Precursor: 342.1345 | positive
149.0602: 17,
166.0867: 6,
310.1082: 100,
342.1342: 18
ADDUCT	[M+H]+
FORMULA	C19H19NO5
FRAGMENTS	310.1082 C18H16NO4+; 166.0867 C9H12NO2+; 149.0602 C9H9O2+
SMILES	COC(=O)c1ccc(C)c(NC(=O)Cc2ccc3c(c2)OCCO3)c1
NAME	methyl 3-[2-(2,3-dihydro-1,4-benzodioxin-6-yl)acetamido]-4-methylbenzoate
INSTRUMENT	Bruker timsTOF Pro 2
COLLISION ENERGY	20 eV
CCS	185.4
